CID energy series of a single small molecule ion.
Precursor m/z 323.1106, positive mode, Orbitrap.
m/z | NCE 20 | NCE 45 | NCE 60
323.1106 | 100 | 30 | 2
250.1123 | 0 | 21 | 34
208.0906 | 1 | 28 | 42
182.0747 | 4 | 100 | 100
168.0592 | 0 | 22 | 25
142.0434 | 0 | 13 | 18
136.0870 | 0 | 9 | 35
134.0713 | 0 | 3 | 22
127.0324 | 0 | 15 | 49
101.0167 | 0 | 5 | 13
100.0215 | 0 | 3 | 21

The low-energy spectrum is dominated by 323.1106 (C13H19N6S2+), the high-energy spectrum by 182.0747 (C8H12N3S+).
Adduct: [M+H]+
Fragments: 208.0906 C10H14N3S+; 182.0747 C8H12N3S+; 168.0592 C7H10N3S+; 142.0434 C5H8N3S+; 136.0870 C7H10N3+; 134.0713 C7H8N3+; 127.0324 C5H7N2S+; 101.0167 C3H5N2S+
Formula: C13H18N6S2
Smiles: CSc1nc(C)cc(N2CCN(c3nc(C)ns3)CC2)n1
